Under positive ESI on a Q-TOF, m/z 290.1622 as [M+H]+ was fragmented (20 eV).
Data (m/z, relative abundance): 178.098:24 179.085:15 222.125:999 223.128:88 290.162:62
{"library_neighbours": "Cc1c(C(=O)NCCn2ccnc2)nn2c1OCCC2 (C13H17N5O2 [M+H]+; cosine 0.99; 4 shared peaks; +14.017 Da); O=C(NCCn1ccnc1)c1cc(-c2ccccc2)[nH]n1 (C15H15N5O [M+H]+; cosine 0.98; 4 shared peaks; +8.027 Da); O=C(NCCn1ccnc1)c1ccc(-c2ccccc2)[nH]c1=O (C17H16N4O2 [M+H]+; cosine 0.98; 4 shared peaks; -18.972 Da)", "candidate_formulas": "C12H24N3O3P (-2.1 ppm), C14H19N5O2 (+3.6 ppm), C11H23ClF3N3 (+5.8 ppm), C11H23N5O2S (-8.0 ppm), C13H23NO6 (+8.3 ppm); 14 CHNOPSFCl formulas within 10 ppm", "formula": "C14H19N5O2", "fragments": "222.125 C11H16N3O2+", "smiles": "CC1Cc2c(C(=O)NCCn3ccnc3)n[nH]c2C(C)O1"}
